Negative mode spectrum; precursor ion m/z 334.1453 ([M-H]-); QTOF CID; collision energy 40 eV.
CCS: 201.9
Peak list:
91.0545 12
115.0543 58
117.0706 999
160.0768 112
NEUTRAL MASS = 335.1521
FORMULA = C21H21NO3
SMILES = O=C(O)C1CN(C(=O)c2ccc3c(c2)CCC3)CC1c1ccccc1
